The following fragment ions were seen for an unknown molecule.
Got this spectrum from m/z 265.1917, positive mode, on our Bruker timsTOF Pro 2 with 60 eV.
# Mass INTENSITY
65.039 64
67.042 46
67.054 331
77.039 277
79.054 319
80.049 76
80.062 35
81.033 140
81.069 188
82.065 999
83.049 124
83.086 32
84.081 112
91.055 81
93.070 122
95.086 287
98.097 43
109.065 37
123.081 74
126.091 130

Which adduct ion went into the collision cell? [M+H]+
Monoisotopic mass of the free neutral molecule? 264.1838
Q: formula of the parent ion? C15H25N2O2+
Which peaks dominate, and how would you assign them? 126.091 C7H12NO+, 95.086 C7H11+, 82.065 C5H8N+, 81.069 C6H9+, 81.033 C5H5O+, 79.054 C6H7+, 77.039 C6H5+, 67.054 C5H7+
Which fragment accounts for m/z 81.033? C5H5O+
Loss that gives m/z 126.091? C8H13NO
Is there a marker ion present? 84.081 = tetrahydropyridinium (piperidine type)
Formula: C15H24N2O2
Ring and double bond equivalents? 5
Substructures: amide, piperidine
Propose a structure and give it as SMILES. NC(=O)CC1CCN(C(=O)C=C2CCCCC2)CC1
Chemical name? 2-[1-(2-cyclohexylideneacetyl)piperidin-4-yl]acetamide
